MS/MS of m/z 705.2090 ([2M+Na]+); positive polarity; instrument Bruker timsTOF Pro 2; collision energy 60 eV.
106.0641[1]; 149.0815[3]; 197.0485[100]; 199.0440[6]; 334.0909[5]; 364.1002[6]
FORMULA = C16H20FNO4S
NAME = N-cyclopentyl-2-[(6-fluoro-2,4-dihydro-1,3-benzodioxin-8-yl)methanesulfinyl]acetamide
SMILES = O=C(CS(=O)Cc1cc(F)cc2c1OCOC2)NC1CCCC1
